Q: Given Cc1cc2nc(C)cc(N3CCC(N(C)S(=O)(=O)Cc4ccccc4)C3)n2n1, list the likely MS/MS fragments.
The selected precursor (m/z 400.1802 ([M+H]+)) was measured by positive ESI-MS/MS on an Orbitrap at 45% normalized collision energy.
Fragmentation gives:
strong (>30%): 175.0979 176.1057 230.1404
medium (5-30%): 82.0648 83.0725 163.0978 184.0872 201.1136 202.1212 244.1561 245.1637 400.1815
